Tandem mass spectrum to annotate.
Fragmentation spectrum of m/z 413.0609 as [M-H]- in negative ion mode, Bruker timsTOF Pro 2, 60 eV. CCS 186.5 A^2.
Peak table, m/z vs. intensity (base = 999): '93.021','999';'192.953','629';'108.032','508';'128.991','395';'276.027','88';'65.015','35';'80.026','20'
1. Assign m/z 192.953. C6H3ClFO2S-
2. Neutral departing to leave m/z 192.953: C9H12N6O
3. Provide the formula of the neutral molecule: C15H16ClFN6O3S
4. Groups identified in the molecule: sulfonamide, benzene ring, aryl fluoride, aryl chloride
5. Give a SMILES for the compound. CC(C)CC(NS(=O)(=O)c1ccc(F)c(Cl)c1)c1nc(-c2nnc[nH]2)no1
